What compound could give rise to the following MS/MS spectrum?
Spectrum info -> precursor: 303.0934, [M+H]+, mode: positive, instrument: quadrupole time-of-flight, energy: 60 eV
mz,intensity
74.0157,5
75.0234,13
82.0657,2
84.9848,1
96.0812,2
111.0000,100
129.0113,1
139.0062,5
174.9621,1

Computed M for [M+H]+: 303.0934 - 1.0073 = 302.0861
Accurate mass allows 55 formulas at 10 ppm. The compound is C13H19ClN2O2S (+1.8 ppm, 5 rings plus double bonds).
Fragment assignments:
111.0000 C6H4Cl+, loss of C7H16N2O2S
75.0234 C6H3+, loss of C7H17ClN2O2S
74.0157 C6H2+, loss of C7H18ClN2O2S
Answer: C13H19ClN2O2S, CC(N)C1CCCN(S(=O)(=O)c2ccc(Cl)cc2)C1
